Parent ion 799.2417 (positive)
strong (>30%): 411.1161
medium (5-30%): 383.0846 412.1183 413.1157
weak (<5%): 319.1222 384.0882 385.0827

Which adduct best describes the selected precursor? [2M+Na]+
Elemental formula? C20H21FN2O3S
Which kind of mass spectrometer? Bruker timsTOF Pro 2
Collision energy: 60 eV
Collision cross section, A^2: 266.5
